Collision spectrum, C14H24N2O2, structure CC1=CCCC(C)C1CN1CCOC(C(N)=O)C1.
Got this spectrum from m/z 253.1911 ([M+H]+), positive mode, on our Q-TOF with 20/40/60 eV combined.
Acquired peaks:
[67.0543 4] [77.0386 4] [79.0542 15] [81.0699 40] [86.0599 10] [93.0701 3] [95.0859 6] [100.0759 10] [123.1173 18] [131.0821 7] [143.0818 13] [208.1699 6] [253.1914 100]
